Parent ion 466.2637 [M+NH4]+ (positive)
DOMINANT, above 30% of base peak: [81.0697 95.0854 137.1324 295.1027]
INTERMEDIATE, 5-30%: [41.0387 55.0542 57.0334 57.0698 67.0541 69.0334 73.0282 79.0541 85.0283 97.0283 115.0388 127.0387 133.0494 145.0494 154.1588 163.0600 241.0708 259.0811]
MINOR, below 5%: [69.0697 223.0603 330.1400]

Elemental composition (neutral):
C21H36O10
Give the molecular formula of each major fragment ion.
137.1324 C10H17+; 95.0854 C7H11+; 81.0697 C6H9+
What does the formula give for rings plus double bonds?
4
What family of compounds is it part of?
Fatty Acyls / Fatty acyl glycosides
Any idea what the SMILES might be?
C=CC(C)(CCC=C(C)C)OC1OC(COC2OCC(O)C(O)C2O)C(O)C(O)C1O
Assigned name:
(R)-Linalyl beta-vicianoside
What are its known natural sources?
Vincetoxicum mongolicum
MS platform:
Orbitrap ID-X, MSn scans merged into one pseudo-MS2
CE:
NCE 15/20/40/60 merged
